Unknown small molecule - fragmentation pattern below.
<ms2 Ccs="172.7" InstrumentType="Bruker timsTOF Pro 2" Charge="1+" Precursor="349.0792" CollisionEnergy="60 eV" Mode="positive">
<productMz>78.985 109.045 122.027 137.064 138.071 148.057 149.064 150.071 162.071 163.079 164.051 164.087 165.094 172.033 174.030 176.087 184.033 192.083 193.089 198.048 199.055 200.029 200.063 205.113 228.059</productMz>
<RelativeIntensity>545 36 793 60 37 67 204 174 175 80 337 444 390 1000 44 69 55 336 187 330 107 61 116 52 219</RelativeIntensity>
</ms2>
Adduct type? [M+H]+
Neutral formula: C14H18ClFN2O3S
SMILES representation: Cc1c(F)cc(Cl)c2c1CCCN2C(=O)CN(C)S(C)(=O)=O
